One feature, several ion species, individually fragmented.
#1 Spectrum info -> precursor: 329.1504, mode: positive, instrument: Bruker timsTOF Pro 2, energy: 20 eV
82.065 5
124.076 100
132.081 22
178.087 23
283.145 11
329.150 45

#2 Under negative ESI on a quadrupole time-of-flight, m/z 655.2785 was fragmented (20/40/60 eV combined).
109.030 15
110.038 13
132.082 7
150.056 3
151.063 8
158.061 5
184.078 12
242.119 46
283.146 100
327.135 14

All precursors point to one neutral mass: 328.1431 from 329.1504 as [M+H]+; 328.1429 from 655.2785 as [2M-H]-.
FORMULA	C18H20N2O4
FRAGMENTS	from the [M+H]+ precursor, 283.145 C17H19N2O2+, 178.087 C10H12NO2+, 132.081 C9H10N+, 124.076 C7H10NO+, 82.065 C5H8N+
NAME	1-[2-(3,5-dimethyl-1,2-oxazol-4-yl)propanoyl]-1,2,3,4-tetrahydroquinoline-4-carboxylic acid
SMILES	Cc1noc(C)c1C(C)C(=O)N1CCC(C(=O)O)c2ccccc21
